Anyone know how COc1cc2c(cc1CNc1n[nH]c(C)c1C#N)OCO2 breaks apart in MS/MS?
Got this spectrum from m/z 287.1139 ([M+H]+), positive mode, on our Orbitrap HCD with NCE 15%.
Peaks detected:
135.0664 999
153.0545 57
165.0547 335
